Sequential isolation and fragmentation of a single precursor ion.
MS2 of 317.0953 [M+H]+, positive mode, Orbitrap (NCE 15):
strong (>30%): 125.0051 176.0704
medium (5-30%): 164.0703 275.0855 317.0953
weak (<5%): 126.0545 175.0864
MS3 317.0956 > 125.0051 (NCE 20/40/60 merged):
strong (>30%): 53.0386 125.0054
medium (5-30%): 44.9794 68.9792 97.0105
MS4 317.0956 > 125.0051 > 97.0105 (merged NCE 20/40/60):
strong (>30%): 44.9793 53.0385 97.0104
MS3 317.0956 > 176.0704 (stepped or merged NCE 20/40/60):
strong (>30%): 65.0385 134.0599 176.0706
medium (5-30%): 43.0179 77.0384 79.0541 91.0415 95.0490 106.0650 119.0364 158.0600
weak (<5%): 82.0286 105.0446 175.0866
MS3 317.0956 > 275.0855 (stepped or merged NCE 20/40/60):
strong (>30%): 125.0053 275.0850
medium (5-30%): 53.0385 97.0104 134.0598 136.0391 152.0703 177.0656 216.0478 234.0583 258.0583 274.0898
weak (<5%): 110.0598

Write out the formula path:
C16H17N2O3S+ -(C10H12N2O2)-> C6H5OS+ -(CO)-> C5H5S+
C16H17N2O3S+ -(C6H7NOS)-> C10H10NO2+
C16H17N2O3S+ -(C2H2O)-> C14H15N2O2S+
Which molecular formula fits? C16H16N2O3S. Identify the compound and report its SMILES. N(Cc1ccc(-c2c(C)noc2C)o1)C(=O)c1cc(C)cs1.
